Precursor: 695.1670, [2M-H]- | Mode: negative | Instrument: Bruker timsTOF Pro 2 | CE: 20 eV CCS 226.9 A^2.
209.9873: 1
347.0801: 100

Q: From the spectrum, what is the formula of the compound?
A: C13H15F3N4O2S
